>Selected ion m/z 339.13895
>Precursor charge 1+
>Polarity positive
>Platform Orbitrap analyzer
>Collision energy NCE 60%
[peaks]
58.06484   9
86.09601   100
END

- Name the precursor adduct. [M+H]+
- Mass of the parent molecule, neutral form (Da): 338.1314
- Which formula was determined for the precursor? C17H19N6S+
- What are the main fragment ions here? 86.09601 C5H12N+, 58.06484 C3H8N+
- The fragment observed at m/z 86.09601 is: C5H12N+
- Which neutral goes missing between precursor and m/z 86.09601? C12H7N5S
- Give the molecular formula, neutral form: C17H18N6S
- How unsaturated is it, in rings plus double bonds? 12
- Functional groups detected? tertiary amine; benzene ring; pyridine
- Inferred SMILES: CCN(CC)Cc1nnc2sc(-c3ccc4ccccc4n3)nn12
